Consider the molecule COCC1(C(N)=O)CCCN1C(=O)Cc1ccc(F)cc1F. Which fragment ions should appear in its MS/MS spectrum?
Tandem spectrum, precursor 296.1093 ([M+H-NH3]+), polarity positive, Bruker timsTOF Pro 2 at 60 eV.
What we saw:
65.0385  4.1
67.0416  3.4
70.0662  6.9
80.0483  7.2
80.0508  13.5
82.0650  74.7
84.0818  3.3
85.0642  6.1
86.0612  6.0
101.0204  6.7
108.0352  3.8
109.0460  5.1
110.9882  5.5
114.0912  22.2
127.0355  100.0
167.0703  3.2
CCS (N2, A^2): 165.7
